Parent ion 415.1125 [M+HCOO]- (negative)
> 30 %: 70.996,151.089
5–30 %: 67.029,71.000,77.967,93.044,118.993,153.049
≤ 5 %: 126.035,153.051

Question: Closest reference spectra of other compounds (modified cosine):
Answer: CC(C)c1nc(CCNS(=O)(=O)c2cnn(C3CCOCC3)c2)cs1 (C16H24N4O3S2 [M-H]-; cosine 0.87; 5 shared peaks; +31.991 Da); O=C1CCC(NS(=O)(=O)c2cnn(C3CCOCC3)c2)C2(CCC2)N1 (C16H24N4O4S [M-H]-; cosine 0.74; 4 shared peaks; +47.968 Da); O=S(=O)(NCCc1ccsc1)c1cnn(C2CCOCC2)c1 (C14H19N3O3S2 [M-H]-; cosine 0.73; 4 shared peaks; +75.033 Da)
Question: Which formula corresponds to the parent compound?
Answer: C15H22N4O3S2
Question: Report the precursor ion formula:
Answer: C16H23N4O5S2-
Question: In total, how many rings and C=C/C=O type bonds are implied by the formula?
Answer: 7
Question: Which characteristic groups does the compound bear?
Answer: sulfonamide, pyrazole, thiazole
Question: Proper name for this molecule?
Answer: N-[2-(2-ethyl-1,3-thiazol-4-yl)ethyl]-1-(oxan-4-yl)-1H-pyrazole-4-sulfonamide
Question: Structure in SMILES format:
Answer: CCc1nc(CCNS(=O)(=O)c2cnn(C3CCOCC3)c2)cs1
Question: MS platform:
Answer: Bruker timsTOF Pro 2
Question: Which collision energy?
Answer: 60 eV
Question: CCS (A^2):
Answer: 199.3
